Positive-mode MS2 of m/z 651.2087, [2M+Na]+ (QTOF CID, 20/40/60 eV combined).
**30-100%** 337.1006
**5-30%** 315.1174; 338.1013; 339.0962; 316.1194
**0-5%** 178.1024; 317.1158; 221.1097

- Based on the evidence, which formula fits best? C14H19FN2O3S
- List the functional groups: lactam, sulfonamide, benzene ring, aryl fluoride
- Structure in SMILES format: CCS(=O)(=O)NC1CCCN(c2cc(C)ccc2F)C1=O
